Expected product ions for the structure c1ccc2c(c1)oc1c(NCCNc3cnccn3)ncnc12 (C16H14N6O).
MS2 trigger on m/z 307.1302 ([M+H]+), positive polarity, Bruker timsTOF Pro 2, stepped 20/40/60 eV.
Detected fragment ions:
79.0290 (0.103)
95.0606 (0.140)
104.0500 (0.037)
114.0342 (0.028)
122.0719 (0.927)
131.0606 (0.040)
132.0450 (0.164)
141.0452 (0.032)
159.0559 (0.106)
169.0405 (0.093)
185.0711 (0.040)
186.0672 (1.000)
212.0825 (0.286)
307.1311 (0.778)
CCS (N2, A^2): 169.5
